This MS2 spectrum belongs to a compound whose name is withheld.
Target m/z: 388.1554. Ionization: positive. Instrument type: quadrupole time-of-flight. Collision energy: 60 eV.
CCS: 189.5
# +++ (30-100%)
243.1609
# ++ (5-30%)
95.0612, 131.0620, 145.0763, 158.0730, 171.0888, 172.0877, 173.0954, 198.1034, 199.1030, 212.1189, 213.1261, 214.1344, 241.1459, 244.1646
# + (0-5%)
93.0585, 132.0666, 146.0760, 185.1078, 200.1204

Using [M+H]+, the arithmetic 388.1554 - 1.0073 gives 387.1481 Da for M.
Of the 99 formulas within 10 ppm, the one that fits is C17H21N7O2S (+1.0 ppm, RDBE 11).
Proposed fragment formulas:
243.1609 C14H19N4+, loss of C3H3N3O2S
241.1459 C14H17N4+, loss of C3H5N3O2S
214.1344 C13H16N3+, loss of C4H6N4O2S
212.1189 C13H14N3+, loss of C4H8N4O2S
198.1034 C12H12N3+, loss of C5H10N4O2S
185.1078 C12H13N2+, loss of C5H9N5O2S
172.0877 C10H10N3+, loss of C7H12N4O2S
145.0763 C9H9N2+, loss of C8H13N5O2S
95.0612 C5H7N2+, loss of C12H15N5O2S
Conclusion: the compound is Cn1nncc1S(=O)(=O)N1Cc2cnn(-c3ccncc3)c2CC(C)(C)C1, formula C17H21N7O2S.
